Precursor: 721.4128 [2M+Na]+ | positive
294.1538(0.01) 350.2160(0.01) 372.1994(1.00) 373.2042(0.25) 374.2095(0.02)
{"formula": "C17H27N5O3", "smiles": "COC1CC(c2nc(C)n[nH]2)N(C(=O)C2CC(=O)N(C(C)(C)C)C2)C1", "instrument": "Bruker timsTOF Pro 2", "collision_energy": "40 eV", "ccs": "260.4"}
